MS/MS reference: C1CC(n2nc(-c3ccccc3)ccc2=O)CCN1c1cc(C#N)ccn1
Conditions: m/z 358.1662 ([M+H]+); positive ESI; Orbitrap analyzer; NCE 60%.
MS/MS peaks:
strong (>30%): 132.055 [C7H6N3+]
medium (5-30%): 158.071 [C9H8N3+] 173.071 [C10H9N2O+] 186.102 [C11H12N3+]
weak (<5%): 55.054 [C4H7+] 67.054 [C5H7+] 121.039 [C6H5N2O+]
